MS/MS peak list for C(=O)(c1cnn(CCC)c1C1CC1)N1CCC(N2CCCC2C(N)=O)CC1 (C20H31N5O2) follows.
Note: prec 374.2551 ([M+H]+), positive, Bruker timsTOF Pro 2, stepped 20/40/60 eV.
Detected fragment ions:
Big peaks [>30%]: 107.061 / 149.108 / 177.103 / 374.256
Mid-size peaks [5-30%]: 80.050 / 110.096 / 135.056
Small peaks [<5%]: 196.144 / 329.234
CCS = 197.4
